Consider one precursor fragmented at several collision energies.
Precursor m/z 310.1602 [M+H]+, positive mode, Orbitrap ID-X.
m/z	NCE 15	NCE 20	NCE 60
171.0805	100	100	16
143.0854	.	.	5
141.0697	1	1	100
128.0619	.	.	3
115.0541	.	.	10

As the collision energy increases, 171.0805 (C12H11O+) gives way to 141.0697 (C11H9+) as the dominant ion.
- Assigned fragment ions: 171.0805 C12H11O+; 141.0697 C11H9+
- Molecular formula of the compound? C20H20FNO
- Annotated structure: COc1ccc2ccccc2c1CNCCc1ccccc1F
